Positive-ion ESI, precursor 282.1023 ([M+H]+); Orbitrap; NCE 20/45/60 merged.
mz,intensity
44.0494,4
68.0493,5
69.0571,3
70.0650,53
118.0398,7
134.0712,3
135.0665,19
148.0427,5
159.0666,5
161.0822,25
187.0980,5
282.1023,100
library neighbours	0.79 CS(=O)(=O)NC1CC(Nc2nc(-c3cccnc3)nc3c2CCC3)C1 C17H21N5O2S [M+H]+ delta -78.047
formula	C11H15N5O2S
precursor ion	C11H16N5O2S+
fragments	161.0822 C8H9N4+, 148.0427 C5H10NO2S+, 135.0665 C6H7N4+, 118.0398 C6H4N3+, 70.0650 C4H8N+
smiles	CS(=O)(=O)NC1CC(Nc2ncnc3[nH]ccc23)C1
